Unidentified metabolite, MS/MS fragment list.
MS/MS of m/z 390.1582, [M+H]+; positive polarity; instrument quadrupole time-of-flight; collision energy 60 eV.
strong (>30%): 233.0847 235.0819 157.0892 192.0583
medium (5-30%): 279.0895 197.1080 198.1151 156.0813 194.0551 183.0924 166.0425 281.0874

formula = C20H24ClN3O3
rdbe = 10
smiles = Cc1ccc(-n2nc(C)c(CC(=O)N3CCCCC3C(=O)O)c2C)cc1Cl
